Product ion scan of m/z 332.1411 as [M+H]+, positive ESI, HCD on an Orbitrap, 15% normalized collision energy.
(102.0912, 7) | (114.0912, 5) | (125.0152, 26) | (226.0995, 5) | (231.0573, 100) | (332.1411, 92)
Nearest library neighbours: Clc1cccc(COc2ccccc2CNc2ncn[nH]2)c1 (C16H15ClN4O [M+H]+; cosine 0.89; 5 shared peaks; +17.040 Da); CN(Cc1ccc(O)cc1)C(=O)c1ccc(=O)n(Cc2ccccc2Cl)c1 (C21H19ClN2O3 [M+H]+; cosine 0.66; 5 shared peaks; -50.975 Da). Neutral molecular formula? C19H22ClNO2. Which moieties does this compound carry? secondary amine, benzene ring, aryl chloride. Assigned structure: Clc1ccc(COc2ccccc2CNCC2CCCO2)cc1. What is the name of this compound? N-{2-[(4-chlorobenzyl)oxy]benzyl}-N-(tetrahydro-2-furanylmethyl)amine.
